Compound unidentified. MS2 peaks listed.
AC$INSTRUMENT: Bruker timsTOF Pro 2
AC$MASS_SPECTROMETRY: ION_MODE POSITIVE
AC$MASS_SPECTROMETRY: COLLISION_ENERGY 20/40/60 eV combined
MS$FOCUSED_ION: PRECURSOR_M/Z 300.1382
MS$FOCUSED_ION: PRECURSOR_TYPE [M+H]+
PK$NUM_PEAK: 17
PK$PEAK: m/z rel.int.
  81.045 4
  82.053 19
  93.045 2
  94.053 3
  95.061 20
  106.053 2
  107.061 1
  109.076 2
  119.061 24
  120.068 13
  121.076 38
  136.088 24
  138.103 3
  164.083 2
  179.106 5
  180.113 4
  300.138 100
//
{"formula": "C13H21N3O3S", "smiles": "CC(C)CS(=O)(=O)CC(=O)NC1CCc2nccn2C1"}
